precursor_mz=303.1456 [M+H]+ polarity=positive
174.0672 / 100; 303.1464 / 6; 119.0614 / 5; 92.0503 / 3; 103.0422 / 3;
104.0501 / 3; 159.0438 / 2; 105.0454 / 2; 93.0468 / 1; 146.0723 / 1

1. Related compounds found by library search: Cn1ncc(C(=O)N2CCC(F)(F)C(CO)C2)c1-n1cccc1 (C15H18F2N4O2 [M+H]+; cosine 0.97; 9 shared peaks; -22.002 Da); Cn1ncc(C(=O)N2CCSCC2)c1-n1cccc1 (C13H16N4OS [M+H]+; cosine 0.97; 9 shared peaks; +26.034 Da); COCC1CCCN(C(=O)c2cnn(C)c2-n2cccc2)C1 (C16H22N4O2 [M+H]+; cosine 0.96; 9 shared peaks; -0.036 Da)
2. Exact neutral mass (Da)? 302.1379
3. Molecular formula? C15H18N4O3
4. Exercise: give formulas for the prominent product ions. 174.0672 C9H8N3O+; 92.0503 C6H6N+
5. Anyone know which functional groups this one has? carboxylic acid, amide, piperidine, pyrazole
6. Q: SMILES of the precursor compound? C1CC(C(=O)O)CCN1C(=O)c1cnn(C)c1-n1cccc1
7. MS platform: Bruker timsTOF Pro 2
8. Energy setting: stepped 20/40/60 eV
9. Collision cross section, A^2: 167.6
